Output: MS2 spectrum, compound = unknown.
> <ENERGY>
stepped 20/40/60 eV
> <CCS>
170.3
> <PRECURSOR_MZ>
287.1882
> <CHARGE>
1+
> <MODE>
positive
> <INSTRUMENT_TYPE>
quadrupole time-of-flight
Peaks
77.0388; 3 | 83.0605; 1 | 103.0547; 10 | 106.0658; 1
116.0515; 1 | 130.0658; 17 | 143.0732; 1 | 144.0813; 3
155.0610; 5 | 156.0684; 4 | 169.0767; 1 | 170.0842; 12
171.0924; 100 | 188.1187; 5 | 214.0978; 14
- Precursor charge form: [M+H]+
- Assigned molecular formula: C16H22N4O
- Structure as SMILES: n1ccn(C)c1C(NC(=O)NCC(C)C)c1ccccc1
